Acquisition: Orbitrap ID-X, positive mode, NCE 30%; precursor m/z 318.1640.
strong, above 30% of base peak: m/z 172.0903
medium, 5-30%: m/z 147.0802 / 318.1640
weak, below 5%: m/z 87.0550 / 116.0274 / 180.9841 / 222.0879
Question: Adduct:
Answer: [M+H]+
Question: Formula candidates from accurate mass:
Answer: C9H25ClFN7S (+0.8 ppm), C17H23N3OS (+1.7 ppm), C14H24FN3O2S (-1.9 ppm), C16H25ClFNO2 (+3.0 ppm), C22H20FN (-4.0 ppm); 14 CHNOPSFCl formulas within 5 ppm
Question: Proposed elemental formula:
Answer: C17H23N3OS
Question: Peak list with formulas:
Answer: 172.0903 C7H14N3S+; 147.0802 C10H11O+
Question: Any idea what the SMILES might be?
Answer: CC(C)(C)Cc1nnc(NC(=O)CCCc2ccccc2)s1
